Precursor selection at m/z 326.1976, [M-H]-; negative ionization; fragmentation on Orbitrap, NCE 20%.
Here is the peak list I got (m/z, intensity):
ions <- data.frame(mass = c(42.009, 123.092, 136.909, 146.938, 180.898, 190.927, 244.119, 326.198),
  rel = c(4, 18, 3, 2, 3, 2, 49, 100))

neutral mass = 327.2059
candidate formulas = C17H29NO5 (+0.9 ppm), C10H29N7O3S (-1.2 ppm), C18H25N5O (-3.2 ppm); 10 CHNOPSFCl formulas within 5 ppm
formula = C18H25N5O
rdbe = 9
smiles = O=C(CCCc1ccccc1)NCc1nnnn1C1CCCCC1
